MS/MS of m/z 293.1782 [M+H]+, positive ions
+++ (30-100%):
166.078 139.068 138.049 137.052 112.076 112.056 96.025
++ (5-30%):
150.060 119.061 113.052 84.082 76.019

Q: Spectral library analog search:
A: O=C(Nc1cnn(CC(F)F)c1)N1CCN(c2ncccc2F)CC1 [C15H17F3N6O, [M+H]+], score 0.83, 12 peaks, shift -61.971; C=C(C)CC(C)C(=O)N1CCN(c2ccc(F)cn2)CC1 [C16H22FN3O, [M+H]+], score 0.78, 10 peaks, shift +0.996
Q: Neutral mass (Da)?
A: 292.1699
Q: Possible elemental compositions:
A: C12H22F2N4O2 (-0.5 ppm), C15H21FN4O (+3.4 ppm), C14H25FO5 (+7.9 ppm); 15 CHNOPSFCl formulas within 10 ppm
Q: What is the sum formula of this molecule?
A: C15H21FN4O
Q: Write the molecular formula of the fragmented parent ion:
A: C15H22FN4O+
Q: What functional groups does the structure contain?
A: urea; pyridine; piperidine; piperazine; aryl fluoride
Q: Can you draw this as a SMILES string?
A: C1CCN(C(=O)N2CCN(c3ncccc3F)CC2)CC1
Q: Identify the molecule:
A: 1-(3-fluoropyridin-2-yl)-4-(piperidine-1-carbonyl)piperazine
Q: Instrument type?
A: Bruker timsTOF Pro 2
Q: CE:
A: 60 eV
Q: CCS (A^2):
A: 161.2
